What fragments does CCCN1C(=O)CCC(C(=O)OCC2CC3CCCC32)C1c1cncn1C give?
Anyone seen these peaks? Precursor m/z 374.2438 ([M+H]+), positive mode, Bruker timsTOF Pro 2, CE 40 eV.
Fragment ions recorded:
mz: [83.061, 98.097, 109.102, 112.076, 125.071, 137.071, 184.097, 266.150, 374.244]
I: [100, 4, 3, 10, 5, 5, 4, 76, 15]
